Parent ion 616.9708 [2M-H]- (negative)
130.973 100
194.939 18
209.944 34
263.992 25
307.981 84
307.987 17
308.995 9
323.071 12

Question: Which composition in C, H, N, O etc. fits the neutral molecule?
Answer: C10H12ClNO4S2
Question: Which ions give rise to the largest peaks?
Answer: 307.981 C10H11ClNO4S2-; 130.973 C5H4ClS-
Question: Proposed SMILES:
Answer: O=S(=O)(NC1CC(C(=O)O)C1)c1cc(C)c(Cl)s1
Question: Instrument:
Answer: Bruker timsTOF Pro 2
Question: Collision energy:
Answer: 20/40/60 eV combined
Question: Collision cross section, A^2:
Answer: 236.8
